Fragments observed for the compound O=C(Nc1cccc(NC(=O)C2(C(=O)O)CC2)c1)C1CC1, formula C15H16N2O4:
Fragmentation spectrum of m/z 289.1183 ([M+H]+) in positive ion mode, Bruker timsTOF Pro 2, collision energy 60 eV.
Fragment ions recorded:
(109.0765,1.000), (92.0499,0.764), (95.0129,0.191), (69.0338,0.155), (135.0555,0.071), (108.0683,0.069), (65.0386,0.062), (113.0242,0.055), (93.0583,0.054), (80.0494,0.047), (134.0844,0.036)
